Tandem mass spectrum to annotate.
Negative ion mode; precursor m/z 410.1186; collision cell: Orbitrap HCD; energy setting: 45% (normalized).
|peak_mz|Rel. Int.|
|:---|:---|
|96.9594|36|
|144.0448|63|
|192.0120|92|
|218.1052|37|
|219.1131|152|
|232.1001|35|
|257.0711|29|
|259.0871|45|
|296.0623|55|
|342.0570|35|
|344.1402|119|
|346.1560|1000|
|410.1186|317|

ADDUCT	[M-H]-
NEUTRAL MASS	411.1253
FORMULA	C21H21N3O4S
SMILES	O=C(Cc1ccc(NS(=O)(=O)c2cccc3cccnc23)cc1)N1CCOCC1
